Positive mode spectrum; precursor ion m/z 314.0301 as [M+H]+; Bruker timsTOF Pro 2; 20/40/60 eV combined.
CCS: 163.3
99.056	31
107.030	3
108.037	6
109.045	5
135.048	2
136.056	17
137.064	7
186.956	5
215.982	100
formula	C12H13BrFN3O
fragments	215.982 C8H8BrFN+; 136.056 C8H7FN+; 99.056 C4H7N2O+
diagnostic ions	109.045 = fluorobenzyl
smiles	CCc1nnc(CNc2cc(Br)c(F)cc2C)o1
